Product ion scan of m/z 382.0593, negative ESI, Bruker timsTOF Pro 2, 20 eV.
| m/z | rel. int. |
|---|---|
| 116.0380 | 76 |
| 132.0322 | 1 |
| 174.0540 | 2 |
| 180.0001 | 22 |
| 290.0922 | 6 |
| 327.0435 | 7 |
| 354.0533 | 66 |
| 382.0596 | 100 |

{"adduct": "[M-H]-", "formula": "C15H12F3N5O2S", "groups": "aniline nitrogen; sulfonamide; benzene ring; trifluoromethyl", "smiles": "Cc1ccc(NS(=O)(=O)c2cccc(-n3cnnn3)c2)cc1C(F)(F)F"}
